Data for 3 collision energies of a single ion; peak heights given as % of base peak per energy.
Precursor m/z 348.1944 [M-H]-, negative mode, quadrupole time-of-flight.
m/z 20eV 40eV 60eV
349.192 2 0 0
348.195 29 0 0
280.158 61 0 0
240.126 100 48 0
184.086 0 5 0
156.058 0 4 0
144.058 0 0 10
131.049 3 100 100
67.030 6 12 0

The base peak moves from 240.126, C13H14N5-, at the lowest energy to 131.049, C7H5N3-, at the highest.
Q: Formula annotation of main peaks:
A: 280.158 C16H18N5-, 240.126 C13H14N5-, 131.049 C7H5N3-, 67.030 C3H3N2-
Q: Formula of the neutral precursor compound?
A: C19H23N7
Q: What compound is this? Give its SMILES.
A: Cc1cc(CNc2nc3ccccc3n2CCCn2ccnc2)n(C)n1
